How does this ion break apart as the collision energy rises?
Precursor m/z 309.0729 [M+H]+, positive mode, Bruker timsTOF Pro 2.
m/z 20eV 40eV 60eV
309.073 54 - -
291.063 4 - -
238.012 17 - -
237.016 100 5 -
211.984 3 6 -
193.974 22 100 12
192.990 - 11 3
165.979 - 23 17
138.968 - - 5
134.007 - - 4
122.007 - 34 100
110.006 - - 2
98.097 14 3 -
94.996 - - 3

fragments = 237.016 C10H9N2OS2+, 193.974 C8H4NOS2+, 192.990 C8H5N2S2+, 165.979 C7H4NS2+, 98.097 C6H12N+
formula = C14H16N2O2S2
smiles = CC1(C)CN(C(=O)c2csc(-c3cccs3)n2)CCO1
